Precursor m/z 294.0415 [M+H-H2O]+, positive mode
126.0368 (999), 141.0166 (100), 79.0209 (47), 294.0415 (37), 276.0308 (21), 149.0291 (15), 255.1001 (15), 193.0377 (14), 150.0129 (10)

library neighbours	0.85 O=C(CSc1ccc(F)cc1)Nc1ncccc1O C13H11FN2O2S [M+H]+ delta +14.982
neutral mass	311.0450
formula	C14H14FNO2S2
fragments	141.0166 C7H6FS+, 126.0368 C6H8NS+
groups	amide; alcohol; thioether; benzene ring; thiophene; aryl fluoride
smiles	O=C(CSc1ccc(F)cc1)NCC(O)c1ccsc1
instrument	Orbitrap ID-X
collision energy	NCE 20%
